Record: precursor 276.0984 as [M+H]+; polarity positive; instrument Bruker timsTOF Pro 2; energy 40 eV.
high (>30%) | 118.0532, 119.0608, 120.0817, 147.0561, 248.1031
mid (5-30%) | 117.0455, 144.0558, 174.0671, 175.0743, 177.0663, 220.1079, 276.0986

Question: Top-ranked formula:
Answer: C13H13N3O4
Question: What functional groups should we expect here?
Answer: carboxylic acid; amide; pyridine; morpholine; imidazole
Question: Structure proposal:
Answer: O=C(O)C1CN(C(=O)c2ccc3nccn3c2)CCO1
Question: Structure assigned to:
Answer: 4-{imidazo[1,2-a]pyridine-6-carbonyl}morpholine-2-carboxylic acid
